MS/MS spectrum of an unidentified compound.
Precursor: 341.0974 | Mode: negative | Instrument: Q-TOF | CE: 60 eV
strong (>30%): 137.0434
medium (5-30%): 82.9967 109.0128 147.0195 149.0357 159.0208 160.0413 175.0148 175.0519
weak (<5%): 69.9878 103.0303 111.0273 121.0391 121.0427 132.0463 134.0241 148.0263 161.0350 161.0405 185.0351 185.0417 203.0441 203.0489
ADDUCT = [M-H]-
FORMULA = C18H18N2O3S
RDBE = 11
SMILES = CC1Oc2ccc(NC(=O)c3cc4c(s3)CCCC4)cc2NC1=O
